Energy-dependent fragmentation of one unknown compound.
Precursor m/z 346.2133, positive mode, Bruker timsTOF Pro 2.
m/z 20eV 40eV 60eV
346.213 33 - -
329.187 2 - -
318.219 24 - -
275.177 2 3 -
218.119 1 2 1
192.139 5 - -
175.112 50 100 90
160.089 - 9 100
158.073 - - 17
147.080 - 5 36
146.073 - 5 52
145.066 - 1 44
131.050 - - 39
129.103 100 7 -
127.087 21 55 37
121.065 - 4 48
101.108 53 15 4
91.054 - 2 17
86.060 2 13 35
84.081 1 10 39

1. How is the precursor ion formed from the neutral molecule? [M+H]+
2. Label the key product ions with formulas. 318.219 C18H28N3O2+; 175.112 C12H15O+; 147.080 C10H11O+; 145.066 C10H9O+; 131.050 C9H7O+; 129.103 C6H13N2O+; 127.087 C6H11N2O+; 121.065 C8H9O+
3. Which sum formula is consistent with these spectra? C19H27N3O3
4. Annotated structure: COc1ccc2c(c1)CCCC2CNC(=O)N1CCCNC(=O)C1C
5. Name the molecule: N-[(6-methoxy-1,2,3,4-tetrahydronaphthalen-1-yl)methyl]-2-methyl-3-oxo-1,4-diazepane-1-carboxamide
